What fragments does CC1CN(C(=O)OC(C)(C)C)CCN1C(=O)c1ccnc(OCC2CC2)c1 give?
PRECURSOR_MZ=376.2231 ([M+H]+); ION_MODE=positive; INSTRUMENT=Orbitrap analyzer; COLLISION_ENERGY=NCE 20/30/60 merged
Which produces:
55.0540	29 [C4H7+]
94.0284	11 [C5H4NO+]
99.0913	7 [C5H11N2+]
122.0234	64 [C6H4NO2+]
127.0862	5 [C6H11N2O+]
165.0658	55 [C8H9N2O2+]
179.0818	11 [C9H11N2O2+]
205.0973	19 [C11H13N2O2+]
222.1238	73 [C11H16N3O2+]
266.1135	100 [C12H16N3O4+]
320.1605	51 [C16H22N3O4+]
376.2229	24 [C20H30N3O4+]
